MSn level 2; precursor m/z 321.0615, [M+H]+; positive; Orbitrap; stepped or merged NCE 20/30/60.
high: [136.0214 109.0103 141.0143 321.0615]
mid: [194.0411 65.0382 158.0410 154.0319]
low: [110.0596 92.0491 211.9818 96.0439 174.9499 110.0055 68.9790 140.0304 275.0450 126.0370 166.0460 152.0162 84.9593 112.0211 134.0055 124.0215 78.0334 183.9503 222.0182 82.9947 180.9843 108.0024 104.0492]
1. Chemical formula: C14H10F2N4OS
2. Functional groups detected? amide, benzene ring, thiophene, aryl fluoride
3. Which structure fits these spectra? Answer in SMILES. O=C(NCc1cn(-c2ccsc2)nn1)c1c(F)cccc1F
